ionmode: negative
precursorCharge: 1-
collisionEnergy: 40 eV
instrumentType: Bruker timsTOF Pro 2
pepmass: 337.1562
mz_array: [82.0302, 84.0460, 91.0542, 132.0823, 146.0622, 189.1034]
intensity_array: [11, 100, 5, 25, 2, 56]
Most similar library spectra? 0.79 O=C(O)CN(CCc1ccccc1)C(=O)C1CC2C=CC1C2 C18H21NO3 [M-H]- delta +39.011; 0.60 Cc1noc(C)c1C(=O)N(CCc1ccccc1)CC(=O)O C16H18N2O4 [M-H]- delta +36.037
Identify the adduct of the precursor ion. [M-H]-
Mass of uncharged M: 338.1630
Determine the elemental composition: C20H22N2O3
Formula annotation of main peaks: 189.1034 C11H13N2O-, 132.0823 C9H10N-, 91.0542 C7H7-, 84.0460 C4H6NO-, 82.0302 C4H4NO-
Sum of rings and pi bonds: 11
Deduced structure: Cc1ccc(CN2CCC(NCc3ccc(C(=O)O)cc3)C2=O)cc1
